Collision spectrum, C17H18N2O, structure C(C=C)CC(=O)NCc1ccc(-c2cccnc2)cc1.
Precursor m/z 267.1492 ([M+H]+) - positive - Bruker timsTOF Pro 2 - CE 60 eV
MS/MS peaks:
{"msms": [[78.035, 126], [128.062, 168], [154.066, 227], [156.081, 460], [167.073, 332], [168.081, 543], [169.089, 497], [183.092, 1000]]}
